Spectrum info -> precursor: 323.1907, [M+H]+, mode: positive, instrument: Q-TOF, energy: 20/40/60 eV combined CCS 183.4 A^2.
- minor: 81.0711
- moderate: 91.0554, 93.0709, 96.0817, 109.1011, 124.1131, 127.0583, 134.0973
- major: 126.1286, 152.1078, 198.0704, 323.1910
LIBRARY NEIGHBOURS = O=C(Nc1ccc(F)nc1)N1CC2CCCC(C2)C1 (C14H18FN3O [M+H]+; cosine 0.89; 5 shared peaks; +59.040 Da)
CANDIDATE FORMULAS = C16H32ClO2P (+1.8 ppm), C16H26N4OS (+2.1 ppm), C21H23FN2 (-3.4 ppm), C13H22N8O2 (-9.8 ppm); 23 CHNOPSFCl formulas within 10 ppm
FORMULA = C16H26N4OS
SMILES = CC(C)(C)c1nnc(CNC(=O)N2CCCC2C2CCC2)s1
